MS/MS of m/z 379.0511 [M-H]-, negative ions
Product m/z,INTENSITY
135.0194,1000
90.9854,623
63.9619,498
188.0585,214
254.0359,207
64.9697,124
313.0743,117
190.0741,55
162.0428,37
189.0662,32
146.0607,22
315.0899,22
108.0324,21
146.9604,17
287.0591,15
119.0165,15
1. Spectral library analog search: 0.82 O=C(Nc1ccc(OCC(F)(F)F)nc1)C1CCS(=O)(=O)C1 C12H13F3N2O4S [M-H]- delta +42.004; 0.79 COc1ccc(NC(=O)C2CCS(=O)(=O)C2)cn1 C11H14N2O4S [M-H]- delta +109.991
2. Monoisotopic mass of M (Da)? 380.0598
3. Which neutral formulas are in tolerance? C12H17ClF4N2O3S (-0.2 ppm), C13H15F3N4O2S2 (-1.3 ppm), C17H17ClN2O4S (-3.6 ppm), C12H13N8O3PS (+3.9 ppm), C12H15Cl2FN6O3 (+4.5 ppm); 95 CHNOPSFCl formulas within 5 ppm
4. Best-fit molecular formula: C17H17ClN2O4S
5. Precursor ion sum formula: C17H16ClN2O4S-
6. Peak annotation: 135.0194 C6H3N2O2-, 90.9854 C2H3O2S-, 63.9619 O2S-
7. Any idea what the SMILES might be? O=C(Nc1ccc(=O)n(Cc2ccccc2Cl)c1)C1CCS(=O)(=O)C1
8. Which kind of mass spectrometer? Orbitrap ID-X
9. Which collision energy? 45% (normalized)
